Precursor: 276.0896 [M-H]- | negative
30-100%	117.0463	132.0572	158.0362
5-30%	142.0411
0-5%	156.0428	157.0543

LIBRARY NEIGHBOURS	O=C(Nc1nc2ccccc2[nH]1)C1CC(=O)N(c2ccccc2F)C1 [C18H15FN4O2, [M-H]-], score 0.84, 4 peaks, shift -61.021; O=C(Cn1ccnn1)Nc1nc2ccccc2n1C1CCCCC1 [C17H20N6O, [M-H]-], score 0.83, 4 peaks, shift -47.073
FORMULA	C15H11N5O
PRECURSOR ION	C15H10N5O-
GROUPS	amide; benzene ring; imidazole; pyrazole
NAME	N-(1H-1,3-benzodiazol-2-yl)-1H-indazole-3-carboxamide
SMILES	O=C(Nc1nc2ccccc2[nH]1)c1n[nH]c2ccccc12
INSTRUMENT	Bruker timsTOF Pro 2
COLLISION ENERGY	60 eV
CCS	161.8
